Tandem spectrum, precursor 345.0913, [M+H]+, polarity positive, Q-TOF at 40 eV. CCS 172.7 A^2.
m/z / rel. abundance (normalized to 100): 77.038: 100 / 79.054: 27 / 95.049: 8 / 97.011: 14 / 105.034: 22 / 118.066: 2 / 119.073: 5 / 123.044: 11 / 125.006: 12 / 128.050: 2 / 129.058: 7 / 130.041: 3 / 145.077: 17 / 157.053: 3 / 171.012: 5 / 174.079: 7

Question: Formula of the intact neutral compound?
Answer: C17H16N2O4S
Question: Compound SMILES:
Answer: COc1ccccc1S(=O)(=O)Nc1c(C)noc1-c1ccccc1
